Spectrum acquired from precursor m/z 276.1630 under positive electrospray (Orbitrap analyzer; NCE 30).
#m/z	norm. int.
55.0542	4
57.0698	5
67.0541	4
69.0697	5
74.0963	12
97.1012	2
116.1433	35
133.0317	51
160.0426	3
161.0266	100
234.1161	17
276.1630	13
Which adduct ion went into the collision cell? [M+H]+. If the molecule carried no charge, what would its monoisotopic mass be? 275.1555. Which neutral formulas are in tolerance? C11H19F2N5O (-0.2 ppm), C13H25NO3S (+0.8 ppm), C13H23ClFN3 (-2.7 ppm), C14H18FN5 (+4.0 ppm), C8H20F3N5O2 (-4.3 ppm). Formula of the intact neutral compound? C13H25NO3S. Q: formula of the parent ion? C13H26NO3S+. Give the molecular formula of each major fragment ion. 234.1161 C10H20NO3S+; 161.0266 C6H9O3S+; 133.0317 C5H9O2S+; 116.1433 C7H18N+; 74.0963 C4H12N+. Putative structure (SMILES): CC(C)CN(C(=O)C1CCS(=O)(=O)CC1)C(C)C.
